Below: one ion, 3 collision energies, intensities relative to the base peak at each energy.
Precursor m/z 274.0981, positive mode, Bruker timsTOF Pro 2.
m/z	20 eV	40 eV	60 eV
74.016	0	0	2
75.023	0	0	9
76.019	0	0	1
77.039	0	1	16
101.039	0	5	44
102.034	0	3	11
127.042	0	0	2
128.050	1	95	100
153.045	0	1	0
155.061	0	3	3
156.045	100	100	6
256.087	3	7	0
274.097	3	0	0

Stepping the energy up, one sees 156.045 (C10H6NO+) lose its lead to 128.050 (C9H6N+).
Determine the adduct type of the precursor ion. [M+H]+
What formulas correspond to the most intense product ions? 156.045 C10H6NO+; 128.050 C9H6N+; 102.034 C7H4N+; 77.039 C6H5+
Empirical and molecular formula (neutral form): C17H11N3O
Molecular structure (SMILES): N#Cc1cccc(NC(=O)c2cccc3cccnc23)c1
